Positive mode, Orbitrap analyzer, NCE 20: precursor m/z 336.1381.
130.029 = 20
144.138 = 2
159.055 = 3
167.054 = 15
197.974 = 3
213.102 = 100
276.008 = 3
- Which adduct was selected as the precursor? [M+H]+
- Molecular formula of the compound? C16H21N3O3S
- Peak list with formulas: 213.102 C13H13N2O+, 130.029 C8H4NO+
- Structural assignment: CCS(=O)(=O)N(C)C1CCN(C(=O)c2cccc(C#N)c2)CC1
